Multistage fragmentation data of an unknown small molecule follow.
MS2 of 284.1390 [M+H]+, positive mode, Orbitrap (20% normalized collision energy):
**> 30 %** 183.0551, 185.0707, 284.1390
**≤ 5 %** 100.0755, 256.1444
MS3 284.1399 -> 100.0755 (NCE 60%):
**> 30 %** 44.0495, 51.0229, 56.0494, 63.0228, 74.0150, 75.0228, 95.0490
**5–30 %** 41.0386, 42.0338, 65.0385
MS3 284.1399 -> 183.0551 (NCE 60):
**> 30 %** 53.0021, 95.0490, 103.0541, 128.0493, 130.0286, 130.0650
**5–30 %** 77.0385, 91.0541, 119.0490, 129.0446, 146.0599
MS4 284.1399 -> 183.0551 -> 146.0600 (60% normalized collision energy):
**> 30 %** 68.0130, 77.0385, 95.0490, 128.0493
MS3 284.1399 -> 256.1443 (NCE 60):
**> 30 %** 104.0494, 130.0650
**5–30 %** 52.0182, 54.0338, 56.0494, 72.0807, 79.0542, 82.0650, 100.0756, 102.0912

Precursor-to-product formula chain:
C16H18N3O2+ -(C11H8N2O)-> C5H10NO+
C16H18N3O2+ -(C5H11NO)-> C11H7N2O+
C16H18N3O2+ -(CO)-> C15H18N3O+
FORMULA	C16H17N3O2
SMILES	CC1CN(C(=O)c2cncnc2-c2ccccc2)CCO1
